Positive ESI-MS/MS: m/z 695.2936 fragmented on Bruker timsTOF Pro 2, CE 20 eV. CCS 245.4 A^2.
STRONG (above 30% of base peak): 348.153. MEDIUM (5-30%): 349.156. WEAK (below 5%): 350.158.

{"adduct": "[2M+H]+", "formula": "C18H19F2N3O2"}
